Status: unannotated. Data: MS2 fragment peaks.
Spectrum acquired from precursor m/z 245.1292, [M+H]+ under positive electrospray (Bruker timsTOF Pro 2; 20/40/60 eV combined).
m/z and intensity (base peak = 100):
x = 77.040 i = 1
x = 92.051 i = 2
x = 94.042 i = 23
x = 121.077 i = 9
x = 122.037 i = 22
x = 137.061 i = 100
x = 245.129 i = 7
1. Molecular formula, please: C14H16N2O2
2. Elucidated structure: COc1ccc(CNc2ccc(C)cn2)cc1O
